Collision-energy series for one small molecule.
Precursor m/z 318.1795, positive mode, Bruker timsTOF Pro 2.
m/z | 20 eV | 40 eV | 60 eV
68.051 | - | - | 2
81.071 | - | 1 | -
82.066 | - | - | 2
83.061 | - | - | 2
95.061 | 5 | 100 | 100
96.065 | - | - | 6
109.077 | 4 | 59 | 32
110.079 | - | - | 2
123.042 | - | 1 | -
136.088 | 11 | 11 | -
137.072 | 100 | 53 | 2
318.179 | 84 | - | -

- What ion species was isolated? [M+H]+
- What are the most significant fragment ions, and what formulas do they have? 137.072 C7H9N2O+
- Identify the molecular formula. C15H22F3N3O
- Translate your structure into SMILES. Cn1ccc(CCC(=O)NC2CCCCC2CC(F)(F)F)n1
- Identify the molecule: 3-(1-methyl-1H-pyrazol-3-yl)-N-[(1S,2S)-2-(2,2,2-trifluoroethyl)cyclohexyl]propanamide
